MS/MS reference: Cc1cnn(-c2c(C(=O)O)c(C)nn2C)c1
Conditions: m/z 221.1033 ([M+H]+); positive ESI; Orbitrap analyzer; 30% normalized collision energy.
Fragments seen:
[[109.0759,2], [133.0760,6], [134.0838,2], [136.0869,2], [148.0869,4], [149.0948,7], [175.0982,5], [176.0822,2], [177.1138,7], [203.0931,100]]
